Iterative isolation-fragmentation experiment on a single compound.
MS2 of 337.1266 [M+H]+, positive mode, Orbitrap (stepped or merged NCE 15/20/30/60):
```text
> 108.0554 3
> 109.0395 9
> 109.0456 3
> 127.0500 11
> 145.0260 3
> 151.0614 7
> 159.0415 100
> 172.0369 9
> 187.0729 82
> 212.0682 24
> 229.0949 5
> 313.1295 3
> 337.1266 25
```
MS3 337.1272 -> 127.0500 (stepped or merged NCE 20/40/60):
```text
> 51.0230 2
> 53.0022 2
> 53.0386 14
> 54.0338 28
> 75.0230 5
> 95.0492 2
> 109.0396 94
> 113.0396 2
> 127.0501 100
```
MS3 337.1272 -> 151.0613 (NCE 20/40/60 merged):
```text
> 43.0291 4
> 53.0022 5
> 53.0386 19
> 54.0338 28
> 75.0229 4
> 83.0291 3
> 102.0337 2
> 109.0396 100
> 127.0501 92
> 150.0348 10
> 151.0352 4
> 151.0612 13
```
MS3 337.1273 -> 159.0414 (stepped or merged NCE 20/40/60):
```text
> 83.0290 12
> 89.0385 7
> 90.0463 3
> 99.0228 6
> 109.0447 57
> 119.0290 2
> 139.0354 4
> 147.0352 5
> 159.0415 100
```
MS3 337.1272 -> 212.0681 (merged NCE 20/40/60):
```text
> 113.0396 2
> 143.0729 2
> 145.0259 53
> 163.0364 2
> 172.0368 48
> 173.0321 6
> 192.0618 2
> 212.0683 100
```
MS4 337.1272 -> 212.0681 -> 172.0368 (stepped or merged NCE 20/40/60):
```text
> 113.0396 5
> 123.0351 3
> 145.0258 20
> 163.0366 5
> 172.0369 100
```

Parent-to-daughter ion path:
C16H16F3N4O+ -(C10H9F3)-> C6H7N4O+
- What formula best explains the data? C16H15F3N4O
- Best-matching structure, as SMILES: Cc1cc(-c2nc(C(C)(C)c3cccc(C(F)(F)F)c3)no2)n[nH]1
